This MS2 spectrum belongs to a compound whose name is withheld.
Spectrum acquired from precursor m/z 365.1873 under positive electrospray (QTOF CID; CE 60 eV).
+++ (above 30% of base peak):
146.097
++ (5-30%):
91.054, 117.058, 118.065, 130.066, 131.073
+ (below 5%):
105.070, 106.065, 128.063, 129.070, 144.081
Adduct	[M+H]+
Formula	C22H24N2O3
Smiles	CC1CN(C(=O)COCC(=O)N2CC(C)c3ccccc32)c2ccccc21
